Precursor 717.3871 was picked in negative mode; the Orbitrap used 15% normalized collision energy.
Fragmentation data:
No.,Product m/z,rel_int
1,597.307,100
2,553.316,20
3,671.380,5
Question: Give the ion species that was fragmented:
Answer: [M+HCOO]-
Question: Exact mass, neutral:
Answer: 672.3887
Question: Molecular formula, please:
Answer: C39H52N4O6
Question: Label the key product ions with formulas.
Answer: 671.380 C39H51N4O6-; 597.307 C35H41N4O5-
Question: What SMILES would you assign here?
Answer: CC(C)CC(NC(=O)C(Cc1ccccc1)CC(O)C(Cc1ccccc1)NC(=O)OC(C)(C)C)C(=O)NC(Cc1ccccc1)C(N)=O
